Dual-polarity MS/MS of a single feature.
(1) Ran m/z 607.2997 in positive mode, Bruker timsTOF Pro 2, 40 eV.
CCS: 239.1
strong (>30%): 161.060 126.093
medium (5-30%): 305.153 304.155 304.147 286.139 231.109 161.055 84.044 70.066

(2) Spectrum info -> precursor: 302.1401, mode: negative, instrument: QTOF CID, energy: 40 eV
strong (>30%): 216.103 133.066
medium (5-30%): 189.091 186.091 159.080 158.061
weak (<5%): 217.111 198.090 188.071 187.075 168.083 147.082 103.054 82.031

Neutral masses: 303.1462 from 607.2997 as [2M+H]+; 303.1474 from 302.1401 as [M-H]-.
{"formula": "C17H21NO4", "fragments": "from the [M-H]- precursor, 216.103 C13H14NO2-, 188.071 C11H10NO2-, 186.091 C12H12NO-, 158.061 C10H8NO-, 133.066 C9H9O-", "smiles": "CC(CN(C(=O)c1ccc2c(c1)CCOC2)C1CC1)C(=O)O"}
